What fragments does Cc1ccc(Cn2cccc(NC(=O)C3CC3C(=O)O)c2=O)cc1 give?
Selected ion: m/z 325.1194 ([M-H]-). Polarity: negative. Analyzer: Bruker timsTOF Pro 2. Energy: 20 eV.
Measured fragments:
* (108.0334; 224)
* (111.0086; 61)
* (176.0593; 34)
* (213.1033; 999)
* (281.1295; 223)
* (325.1195; 128)
